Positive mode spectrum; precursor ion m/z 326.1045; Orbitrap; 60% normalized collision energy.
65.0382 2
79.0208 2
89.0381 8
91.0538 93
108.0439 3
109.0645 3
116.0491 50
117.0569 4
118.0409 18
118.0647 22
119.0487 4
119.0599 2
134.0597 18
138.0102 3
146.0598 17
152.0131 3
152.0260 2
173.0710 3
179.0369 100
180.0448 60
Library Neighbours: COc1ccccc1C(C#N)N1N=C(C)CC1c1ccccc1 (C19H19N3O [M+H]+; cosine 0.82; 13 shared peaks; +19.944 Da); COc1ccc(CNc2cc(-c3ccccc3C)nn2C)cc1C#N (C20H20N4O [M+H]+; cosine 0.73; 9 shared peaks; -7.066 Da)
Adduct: [M+H]+
Formula: C18H16ClN3O
Precursor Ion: C18H17ClN3O+
Fragments: 179.0369 C9H8ClN2+; 134.0597 C8H8NO+; 118.0647 C8H8N+; 116.0491 C8H6N+; 91.0538 C7H7+
Groups: methoxy, nitrile, benzene ring, aryl chloride
Smiles: COc1ccccc1C(C#N)N1CCC(c2ccc(Cl)cc2)=N1
